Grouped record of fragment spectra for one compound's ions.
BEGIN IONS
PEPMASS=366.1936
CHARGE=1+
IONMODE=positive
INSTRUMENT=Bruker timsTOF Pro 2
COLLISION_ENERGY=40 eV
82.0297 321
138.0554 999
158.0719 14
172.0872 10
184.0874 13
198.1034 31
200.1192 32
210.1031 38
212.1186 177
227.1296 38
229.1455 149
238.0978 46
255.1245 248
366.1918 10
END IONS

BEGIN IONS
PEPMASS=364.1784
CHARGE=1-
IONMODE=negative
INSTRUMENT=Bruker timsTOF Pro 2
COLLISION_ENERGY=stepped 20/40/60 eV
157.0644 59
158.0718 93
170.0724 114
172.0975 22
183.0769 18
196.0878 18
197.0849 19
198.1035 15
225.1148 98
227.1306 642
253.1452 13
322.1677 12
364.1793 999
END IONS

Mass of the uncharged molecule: 365.1863 from 366.1936 as [M+H]+; 365.1857 from 364.1784 as [M-H]-.
Q: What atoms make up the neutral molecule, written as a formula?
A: C20H23N5O2
Q: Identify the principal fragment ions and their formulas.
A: from the [M+H]+ precursor, 255.1245 C14H15N4O+, 229.1455 C13H17N4+, 212.1186 C13H14N3+, 138.0554 C7H8NO2+, 82.0297 C4H4NO+
Q: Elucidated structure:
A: CCc1onc(C)c1C(=O)N1CCCC(c2n[nH]c(-c3ccccc3)n2)C1
